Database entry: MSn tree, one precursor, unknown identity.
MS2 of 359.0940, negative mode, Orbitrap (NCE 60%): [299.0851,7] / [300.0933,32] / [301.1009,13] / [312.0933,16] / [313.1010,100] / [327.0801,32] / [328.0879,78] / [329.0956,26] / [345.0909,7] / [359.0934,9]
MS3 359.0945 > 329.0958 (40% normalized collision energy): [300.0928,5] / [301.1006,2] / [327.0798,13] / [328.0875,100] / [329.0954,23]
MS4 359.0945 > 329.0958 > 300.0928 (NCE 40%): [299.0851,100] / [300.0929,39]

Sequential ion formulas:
C20H12FN4O2- -(NO)-> C20H12FN3O- -(CHO)-> C19H11FN3-
adduct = [M-H]-
formula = C20H13FN4O2
smiles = c1cc(F)ccc1-c1nc(-c2ccc([N+](=O)[O-])cc2)[nH]c1-c1ccncc1
